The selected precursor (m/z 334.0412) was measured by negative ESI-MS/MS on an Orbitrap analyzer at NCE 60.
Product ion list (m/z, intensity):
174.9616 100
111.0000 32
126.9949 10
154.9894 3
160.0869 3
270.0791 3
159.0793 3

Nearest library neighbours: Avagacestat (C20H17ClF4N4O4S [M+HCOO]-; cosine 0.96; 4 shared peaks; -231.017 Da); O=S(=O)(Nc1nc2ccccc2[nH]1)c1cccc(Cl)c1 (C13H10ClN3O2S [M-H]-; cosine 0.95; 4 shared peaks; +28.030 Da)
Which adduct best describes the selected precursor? [M-H]-
Which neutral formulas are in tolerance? C16H6F5N3 (+0.9 ppm), C8H11ClFN9OS (+1.5 ppm), C12H14FNO7S (+2.9 ppm), C15H14ClN3O2S (-3.1 ppm), C12H17NO6S2 (-3.7 ppm); 44 CHNOPSFCl formulas within 5 ppm
Assigned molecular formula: C15H14ClN3O2S
Major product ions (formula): 174.9616 C6H4ClO2S-, 160.0869 C9H10N3-, 111.0000 C6H4Cl-
Proposed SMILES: c1c(C)c(C)cc2[nH]c(NS(=O)(=O)c3ccc(Cl)cc3)nc12
